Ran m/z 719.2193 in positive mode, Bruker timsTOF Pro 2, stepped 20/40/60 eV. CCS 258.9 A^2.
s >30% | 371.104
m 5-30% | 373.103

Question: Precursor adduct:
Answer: [2M+Na]+
Question: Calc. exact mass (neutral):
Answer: 348.1144
Question: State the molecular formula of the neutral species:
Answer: C17H20N2O4S
Question: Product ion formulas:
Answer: 371.104 C17H20N2NaO4S+
